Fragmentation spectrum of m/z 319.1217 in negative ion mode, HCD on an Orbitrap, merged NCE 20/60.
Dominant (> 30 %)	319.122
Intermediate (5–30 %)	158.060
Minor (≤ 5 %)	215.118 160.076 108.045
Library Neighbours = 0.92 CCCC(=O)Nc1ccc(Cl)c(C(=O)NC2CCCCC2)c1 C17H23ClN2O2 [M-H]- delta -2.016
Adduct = [M-H]-
Formula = C17H21ClN2O2
Groups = amide; benzene ring; aryl chloride
Smiles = O=C(NC1CCCCC1)c1cc(NC(=O)C2CC2)ccc1Cl
